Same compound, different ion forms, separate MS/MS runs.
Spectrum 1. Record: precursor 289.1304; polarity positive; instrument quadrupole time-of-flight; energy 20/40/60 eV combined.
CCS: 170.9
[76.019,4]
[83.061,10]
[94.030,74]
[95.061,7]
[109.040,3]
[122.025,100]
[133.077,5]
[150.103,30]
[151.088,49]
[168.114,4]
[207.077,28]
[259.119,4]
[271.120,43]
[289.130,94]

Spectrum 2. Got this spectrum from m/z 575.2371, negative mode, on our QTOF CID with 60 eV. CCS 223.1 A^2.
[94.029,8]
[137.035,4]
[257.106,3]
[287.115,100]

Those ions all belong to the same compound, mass 288.1231 from 289.1304 as [M+H]+, 288.1222 from 575.2371 as [2M-H]-.
formula	C14H16N4O3
fragments	from the [2M-H]- precursor, 287.115 C14H15N4O3-; 257.106 C13H13N4O2-; 137.035 C6H5N2O2-; 94.029 C5H4NO-
smiles	Cn1nccc1C1OCCC1NC(=O)c1cncc(O)c1
